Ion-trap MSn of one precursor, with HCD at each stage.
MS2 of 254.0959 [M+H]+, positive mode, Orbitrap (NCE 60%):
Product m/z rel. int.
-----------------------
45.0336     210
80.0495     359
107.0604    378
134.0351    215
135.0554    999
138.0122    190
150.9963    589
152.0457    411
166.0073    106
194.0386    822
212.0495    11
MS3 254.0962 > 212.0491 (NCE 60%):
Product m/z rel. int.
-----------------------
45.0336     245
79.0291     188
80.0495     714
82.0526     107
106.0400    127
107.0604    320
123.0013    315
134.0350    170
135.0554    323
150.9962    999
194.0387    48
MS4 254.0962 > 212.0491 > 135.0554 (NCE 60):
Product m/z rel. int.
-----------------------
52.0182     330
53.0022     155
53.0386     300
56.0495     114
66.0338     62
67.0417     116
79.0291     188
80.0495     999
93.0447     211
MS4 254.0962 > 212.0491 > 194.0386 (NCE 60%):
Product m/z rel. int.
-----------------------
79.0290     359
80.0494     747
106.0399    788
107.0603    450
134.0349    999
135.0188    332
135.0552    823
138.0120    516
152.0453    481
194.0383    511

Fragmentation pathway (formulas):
C11H16N3O2S+ -(C3H6)-> C8H10N3O2S+ -(H2O)-> C8H8N3OS+
formula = C11H15N3O2S
name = Verdiperstat
smiles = CC(C)OCCn1c(=S)[nH]c(=O)c2[nH]ccc21
